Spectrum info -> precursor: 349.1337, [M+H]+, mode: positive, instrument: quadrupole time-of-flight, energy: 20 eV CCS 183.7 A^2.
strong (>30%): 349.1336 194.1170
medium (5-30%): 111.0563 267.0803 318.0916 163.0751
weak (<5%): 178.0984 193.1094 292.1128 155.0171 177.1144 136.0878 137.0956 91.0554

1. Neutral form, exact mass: 348.1256
2. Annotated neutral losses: CH5N (methylamine) to 318.0916
3. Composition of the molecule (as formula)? C16H20N4O3S
4. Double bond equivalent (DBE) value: 9
5. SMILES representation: Cc1cccc(S(=O)(=O)NC2CC(=O)N(C)C2c2ccnn2C)c1
